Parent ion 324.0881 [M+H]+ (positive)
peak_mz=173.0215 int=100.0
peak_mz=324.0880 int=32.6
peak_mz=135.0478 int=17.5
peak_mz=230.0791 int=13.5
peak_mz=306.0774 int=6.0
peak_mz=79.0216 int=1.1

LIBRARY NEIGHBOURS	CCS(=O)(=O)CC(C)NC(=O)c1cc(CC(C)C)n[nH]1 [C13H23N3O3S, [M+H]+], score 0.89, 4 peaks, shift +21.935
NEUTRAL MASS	323.0803
FORMULA	C13H16F3NO3S
PRECURSOR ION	C13H17F3NO3S+
FRAGMENTS	306.0774 C13H15F3NO2S+; 230.0791 C11H11F3NO+; 173.0215 C8H4F3O+; 135.0478 C5H11O2S+
SMILES	CCS(=O)(=O)CC(C)NC(=O)c1ccc(C(F)(F)F)cc1
INSTRUMENT	Bruker timsTOF Pro 2
COLLISION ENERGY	20 eV
CCS	168.7
